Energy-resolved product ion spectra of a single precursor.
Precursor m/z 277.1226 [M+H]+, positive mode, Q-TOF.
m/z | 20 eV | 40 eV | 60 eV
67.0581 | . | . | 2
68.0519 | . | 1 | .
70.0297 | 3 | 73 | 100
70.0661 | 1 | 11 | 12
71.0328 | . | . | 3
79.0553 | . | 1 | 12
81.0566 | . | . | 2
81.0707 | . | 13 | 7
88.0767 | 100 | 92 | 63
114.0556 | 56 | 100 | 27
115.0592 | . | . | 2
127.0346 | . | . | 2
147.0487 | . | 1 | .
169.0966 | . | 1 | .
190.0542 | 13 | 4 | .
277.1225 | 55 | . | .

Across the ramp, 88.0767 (C4H10NO+) is the base peak at the low end and 70.0297 (C3H4NO+) at the high end.
{"fragments": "190.0542 C7H12NO3S+; 114.0556 C5H8NO2+; 88.0767 C4H10NO+; 81.0707 C6H9+; 79.0553 C6H7+; 70.0661 C4H8N+; 70.0297 C3H4NO+", "formula": "C11H20N2O4S", "smiles": "O=C(NCC1CCCCS1(=O)=O)N1CCOCC1"}
